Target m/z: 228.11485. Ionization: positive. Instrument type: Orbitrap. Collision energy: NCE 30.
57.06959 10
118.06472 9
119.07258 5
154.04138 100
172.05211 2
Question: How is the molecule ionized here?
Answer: [M+H]+
Question: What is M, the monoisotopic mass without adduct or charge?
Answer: 227.1077
Question: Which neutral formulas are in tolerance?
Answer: C12H18ClNO (-0.5 ppm), C10H14FN3O2 (+2.5 ppm), C7H15F2N3O3 (-2.5 ppm); 5 CHNOPSFCl formulas within 5 ppm
Question: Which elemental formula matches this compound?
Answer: C12H18ClNO
Question: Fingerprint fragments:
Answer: 57.06959 = butyl cation
Question: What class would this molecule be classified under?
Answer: Halobenzenes
Question: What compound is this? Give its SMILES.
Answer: CC(C)(C)NCC(O)c1ccccc1Cl
Question: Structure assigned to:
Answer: 2-(tert-butylamino)-1-(2-chlorophenyl)ethanol
